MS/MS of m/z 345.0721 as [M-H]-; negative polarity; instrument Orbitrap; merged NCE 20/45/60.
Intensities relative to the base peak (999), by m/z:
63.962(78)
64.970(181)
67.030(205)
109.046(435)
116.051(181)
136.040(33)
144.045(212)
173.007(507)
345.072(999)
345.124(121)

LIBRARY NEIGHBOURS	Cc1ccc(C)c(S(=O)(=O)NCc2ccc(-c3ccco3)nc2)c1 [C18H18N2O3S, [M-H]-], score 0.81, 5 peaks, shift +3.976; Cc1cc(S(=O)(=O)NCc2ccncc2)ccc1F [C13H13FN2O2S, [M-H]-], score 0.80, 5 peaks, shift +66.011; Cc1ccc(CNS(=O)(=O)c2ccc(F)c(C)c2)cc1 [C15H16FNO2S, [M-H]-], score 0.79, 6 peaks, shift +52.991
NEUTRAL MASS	346.0787
CANDIDATE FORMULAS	C15H9F3N6O (+1.1 ppm), C17H15FN2O3S (+1.8 ppm), C16H17ClF2O4 (+3.0 ppm); 56 CHNOPSFCl formulas within 5 ppm
FORMULA	C17H15FN2O3S
SMILES	Cc1cc(F)ccc1S(=O)(=O)NCc1cccnc1-c1ccco1
